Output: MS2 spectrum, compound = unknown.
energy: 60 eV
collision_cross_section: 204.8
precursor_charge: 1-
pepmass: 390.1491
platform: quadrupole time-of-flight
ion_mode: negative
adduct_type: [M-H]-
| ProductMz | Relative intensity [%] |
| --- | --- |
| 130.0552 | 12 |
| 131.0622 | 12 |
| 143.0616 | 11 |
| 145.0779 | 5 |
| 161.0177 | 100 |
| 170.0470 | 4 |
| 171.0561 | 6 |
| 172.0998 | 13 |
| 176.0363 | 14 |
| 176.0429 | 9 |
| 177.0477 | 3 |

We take [M-H]-, so the intact neutral weighs 390.1491 + 1.0073 = 391.1564 Da.
My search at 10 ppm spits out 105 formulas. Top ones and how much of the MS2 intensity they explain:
C18H27ClFNO5 +0.5 ppm, 100%
C19H25N3O4S -0.5 ppm, 100%
C17H27FNO6P +1.0 ppm, 100%
C17H19F2N7O2 -1.2 ppm, 100%
C20H26FN3S2 +3.0 ppm, 100%
Coverage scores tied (C19H25N3O4S, C17H19F2N7O2); formula set to C19H25N3O4S (-0.5 ppm, RDBE 9).
Can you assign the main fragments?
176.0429 C9H8N2S-, loss of C10H16NO4
172.0998 C8H14NO3-, loss of C11H10N2OS
171.0561 C10H7N2O-, loss of C9H17NO3S
170.0470 C7H8NO4-, loss of C12H16N2S
161.0177 C8H5N2S-, loss of C11H19NO4
145.0779 C9H9N2-, loss of C10H15NO4S
143.0616 C9H7N2-, loss of C10H17NO4S
131.0622 C8H7N2-, loss of C11H17NO4S
130.0552 C8H6N2-, loss of C11H18NO4S
These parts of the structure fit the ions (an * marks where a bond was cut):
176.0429 *n1c(CSC)nc2ccccc21
172.0998 *N(CCC(=O)O)C1CCOCC1
171.0561 *Cc1nc2ccccc2n1CC(*)=O
161.0177 *SCc1nc2ccccc2n1*
The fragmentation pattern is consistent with C1(N(CCC(=O)O)C(=O)Cn2c(CSC)nc3ccccc32)CCOCC1, formula C19H25N3O4S.
